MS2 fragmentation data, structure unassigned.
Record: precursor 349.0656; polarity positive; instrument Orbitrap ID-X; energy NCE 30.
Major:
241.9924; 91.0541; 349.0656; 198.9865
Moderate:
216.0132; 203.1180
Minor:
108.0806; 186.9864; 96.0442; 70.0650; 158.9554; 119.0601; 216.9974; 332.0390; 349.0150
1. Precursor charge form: [M+H]+
2. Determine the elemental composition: C15H17BrN4O
3. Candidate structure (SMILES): O=C(NCc1ccccc1)N1CC(Cn2cc(Br)cn2)C1
